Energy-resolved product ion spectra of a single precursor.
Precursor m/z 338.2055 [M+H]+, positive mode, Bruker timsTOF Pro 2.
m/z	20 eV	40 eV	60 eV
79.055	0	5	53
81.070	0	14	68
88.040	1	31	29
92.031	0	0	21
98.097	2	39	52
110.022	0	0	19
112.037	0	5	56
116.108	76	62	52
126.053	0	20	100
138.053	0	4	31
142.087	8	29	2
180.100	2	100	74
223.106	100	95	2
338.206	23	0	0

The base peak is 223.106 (C9H14F3N2O+) when the collision energy is low and 126.053 (C4H7F3N+) when it is high.
Which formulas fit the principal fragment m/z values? 223.106 C9H14F3N2O+, 180.100 C8H13F3N+, 142.087 C7H12NO2+, 138.053 C5H7F3N+, 126.053 C4H7F3N+, 116.108 C6H14NO+, 112.037 C3H5F3N+, 110.022 C3H3F3N+. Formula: C15H26F3N3O2. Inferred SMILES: C1C(CO)CCCN1C(=O)NCC1CCN(CC(F)(F)F)CC1. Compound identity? 3-(hydroxymethyl)-N-{[1-(2,2,2-trifluoroethyl)piperidin-4-yl]methyl}piperidine-1-carboxamide.
